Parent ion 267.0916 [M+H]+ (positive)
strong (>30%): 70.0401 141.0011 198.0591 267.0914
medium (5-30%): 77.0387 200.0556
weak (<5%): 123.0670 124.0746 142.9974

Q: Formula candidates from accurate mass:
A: C12H20Cl2O2 (+1.1 ppm), C9H8F2N8 (+1.2 ppm), C11H14N4O2S (+2.2 ppm), C10H16ClFN2O3 (+3.7 ppm); 24 CHNOPSFCl formulas within 10 ppm
Q: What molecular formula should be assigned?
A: C11H14N4O2S
Q: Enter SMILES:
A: CC(Cn1cncn1)NS(=O)(=O)c1ccccc1
Q: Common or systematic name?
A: N-[1-(1H-1,2,4-triazol-1-yl)propan-2-yl]benzenesulfonamide
Q: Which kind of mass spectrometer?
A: Bruker timsTOF Pro 2
Q: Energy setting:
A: 20 eV
Q: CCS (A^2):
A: 155.8
